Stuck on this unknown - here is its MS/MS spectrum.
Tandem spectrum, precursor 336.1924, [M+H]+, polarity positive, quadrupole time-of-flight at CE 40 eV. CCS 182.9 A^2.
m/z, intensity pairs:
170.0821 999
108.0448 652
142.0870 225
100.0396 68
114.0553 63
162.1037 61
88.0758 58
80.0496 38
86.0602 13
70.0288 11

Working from [M+H]+: M = 336.1924 - 1.0073 = 335.1851 Da.
27 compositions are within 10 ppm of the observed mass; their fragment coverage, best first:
C17H25N3O4 +1.8 ppm, 100%
C10H25N9O2S -0.2 ppm, 97%
C11H26N7O3P +4.9 ppm, 97%
C10H22FN9O3 +6.4 ppm, 97%
Going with C17H25N3O4 here - most fragments fit it, +1.8 ppm off, RDBE 7.
Top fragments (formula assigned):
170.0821 C8H12NO3+, loss of C9H14N2O
162.1037 C9H12N3+, loss of C8H14O4
142.0870 C7H12NO2+, loss of C10H14N2O2
114.0553 C5H8NO2+, loss of C12H18N2O2
108.0448 C6H6NO+, loss of C11H20N2O3
100.0396 C4H6NO2+, loss of C13H20N2O2
88.0758 C4H10NO+, loss of C13H16N2O3
Answer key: 4-(morpholin-4-yl)-4-oxo-N-{[6-(propan-2-yloxy)pyridin-3-yl]methyl}butanamide (C17H25N3O4); SMILES CC(C)Oc1ccc(CNC(=O)CCC(=O)N2CCOCC2)cn1
